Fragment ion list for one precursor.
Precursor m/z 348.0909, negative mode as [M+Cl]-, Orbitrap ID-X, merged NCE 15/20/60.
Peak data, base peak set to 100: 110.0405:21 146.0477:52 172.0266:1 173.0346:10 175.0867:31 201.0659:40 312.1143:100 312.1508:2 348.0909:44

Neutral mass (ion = [M+Cl]-): 348.0909 - 34.9694 = 313.1215 Da.
20 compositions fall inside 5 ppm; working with C17H16FN3O2 (-3.7 ppm; RDBE 11).
Formulas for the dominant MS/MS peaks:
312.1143 C17H15FN3O2-, loss of hydrogen chloride (ClH)
201.0659 C11H9N2O2-, loss of C6H7ClFN
175.0867 C10H11N2O-, loss of C7H5ClFNO
173.0346 C9H5N2O2-, loss of C8H11ClFN
110.0405 C6H5FN-, loss of C11H11ClN2O2
Solution: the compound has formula C17H16FN3O2 and SMILES C1C(=O)N(CC)c2ccc(NC(=O)Nc3ccc(F)cc3)cc21.
